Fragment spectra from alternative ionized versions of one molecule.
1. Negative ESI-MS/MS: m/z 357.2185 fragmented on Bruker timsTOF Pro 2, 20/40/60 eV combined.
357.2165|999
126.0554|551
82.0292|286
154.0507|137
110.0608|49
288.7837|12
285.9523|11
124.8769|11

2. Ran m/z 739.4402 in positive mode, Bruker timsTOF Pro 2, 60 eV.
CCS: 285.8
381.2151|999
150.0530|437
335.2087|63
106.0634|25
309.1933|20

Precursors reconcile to 358.2258 from 357.2185 as [M-H]-; 358.2255 from 739.4402 as [2M+Na]+.
Which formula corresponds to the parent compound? C21H30N2O3. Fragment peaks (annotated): from the [2M+Na]+ precursor, 381.2151 C21H30N2NaO3+; 335.2087 C20H28N2NaO+; 150.0530 C6H9NNaO2+. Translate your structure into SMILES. Cc1ccc(CCC2CCN(C(=O)CN3CCCC3C(=O)O)CC2)cc1.
